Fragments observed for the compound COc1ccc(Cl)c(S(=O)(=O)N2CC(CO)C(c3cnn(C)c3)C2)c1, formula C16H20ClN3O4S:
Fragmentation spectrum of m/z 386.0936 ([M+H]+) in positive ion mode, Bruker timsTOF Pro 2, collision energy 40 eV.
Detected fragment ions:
<pre>
1) mass=95.061;height=0.69
2) mass=121.076;height=0.54
3) mass=135.092;height=0.76
4) mass=139.087;height=0.76
5) mass=141.010;height=1.00
6) mass=147.092;height=0.39
7) mass=153.103;height=0.41
8) mass=204.973;height=0.35
</pre>
CCS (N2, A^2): 189.7
